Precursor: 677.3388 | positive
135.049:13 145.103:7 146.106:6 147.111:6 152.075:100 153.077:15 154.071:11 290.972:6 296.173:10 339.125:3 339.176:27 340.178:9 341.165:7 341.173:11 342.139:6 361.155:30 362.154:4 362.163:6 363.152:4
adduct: [2M+H]+
neutral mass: 338.1664
formula: C17H26N2O3S
precursor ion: C34H53N4O6S2+
fragments: 152.075 C5H14NO2S+; 135.049 C5H11O2S+
name: 1-[cyclobutyl(phenyl)methyl]-3-(4-methanesulfonylbutan-2-yl)urea
smiles: CC(CCS(C)(=O)=O)NC(=O)NC(c1ccccc1)C1CCC1
instrument: Bruker timsTOF Pro 2
collision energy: 40 eV
ccs: 248.9
